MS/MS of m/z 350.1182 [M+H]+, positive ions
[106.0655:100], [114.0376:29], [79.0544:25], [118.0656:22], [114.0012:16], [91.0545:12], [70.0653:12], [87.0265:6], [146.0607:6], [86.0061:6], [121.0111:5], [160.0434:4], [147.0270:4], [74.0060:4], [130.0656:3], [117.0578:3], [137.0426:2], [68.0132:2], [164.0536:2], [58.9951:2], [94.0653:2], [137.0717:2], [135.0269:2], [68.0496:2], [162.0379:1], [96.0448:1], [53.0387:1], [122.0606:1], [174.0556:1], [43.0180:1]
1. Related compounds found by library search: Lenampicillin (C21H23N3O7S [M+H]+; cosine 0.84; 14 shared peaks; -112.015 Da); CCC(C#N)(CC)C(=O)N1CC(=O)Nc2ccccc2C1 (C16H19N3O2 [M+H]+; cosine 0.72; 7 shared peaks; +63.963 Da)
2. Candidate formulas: C9H16F5N7S (+0.3 ppm), C16H19N3O4S (+3.7 ppm), C11H17ClF5N5 (+4.8 ppm); 44 CHNOPSFCl formulas within 5 ppm
3. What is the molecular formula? C16H19N3O4S
4. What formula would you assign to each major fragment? 118.0656 C8H8N+, 114.0376 C5H8NS+, 114.0012 C4H4NOS+, 106.0655 C7H8N+, 79.0544 C6H7+
5. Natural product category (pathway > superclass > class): Amino acids and Peptides; β-lactams
6. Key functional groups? carboxylic acid, amide, lactam, primary amine, thioether, benzene ring
7. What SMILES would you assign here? C1(NC(=O)C(N)c2ccccc2)C(=O)N2C1SC(C)(C)C2C(=O)O
8. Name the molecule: Ampicillin
9. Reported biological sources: Streptomyces niveus, Streptomyces koyangensis, Streptomyces hygroscopicus, Streptomyces albidoflavus
10. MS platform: Orbitrap ID-X
11. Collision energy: 60% (normalized)
